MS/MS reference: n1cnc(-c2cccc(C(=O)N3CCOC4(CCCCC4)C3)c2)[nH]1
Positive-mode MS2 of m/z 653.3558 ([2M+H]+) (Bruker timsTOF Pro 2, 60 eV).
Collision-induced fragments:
M/Z,abundance,ion
172.0511,1.000,C9H6N3O+
327.1814,0.438,C18H23N4O2+
216.0763,0.144,C11H10N3O2+
233.1031,0.126,C11H13N4O2+
190.0623,0.077,
95.0866,0.039,C7H11+
138.1286,0.029,C9H16N+
144.0554,0.022,C8H6N3+
